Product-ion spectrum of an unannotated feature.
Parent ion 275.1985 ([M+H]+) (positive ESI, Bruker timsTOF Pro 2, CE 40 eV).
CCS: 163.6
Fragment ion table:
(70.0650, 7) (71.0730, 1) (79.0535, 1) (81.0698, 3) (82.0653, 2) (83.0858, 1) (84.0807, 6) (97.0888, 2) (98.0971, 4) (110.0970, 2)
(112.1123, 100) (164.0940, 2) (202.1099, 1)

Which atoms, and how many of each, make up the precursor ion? C14H23N6+
What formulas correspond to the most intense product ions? 112.1123 C7H14N+; 84.0807 C5H10N+; 70.0650 C4H8N+
What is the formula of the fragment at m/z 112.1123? C7H14N+
Q: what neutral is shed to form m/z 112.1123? C7H9N5
Which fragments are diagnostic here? 70.0650 = pyrrolinium (proline/pyrrolidine immonium)
Anyone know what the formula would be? C14H22N6
DBE: 7
Which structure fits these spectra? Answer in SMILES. CCn1cnc2c(NCC3CCC(C)N3C)ncnc21
